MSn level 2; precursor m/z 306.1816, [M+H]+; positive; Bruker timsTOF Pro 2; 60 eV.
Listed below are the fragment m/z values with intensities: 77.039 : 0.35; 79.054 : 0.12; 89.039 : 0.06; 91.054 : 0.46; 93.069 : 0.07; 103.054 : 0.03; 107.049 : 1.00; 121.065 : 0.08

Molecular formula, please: C16H23N3O3. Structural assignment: CNC(=O)COc1cccc(CNC(=O)NCC2CC2C)c1.
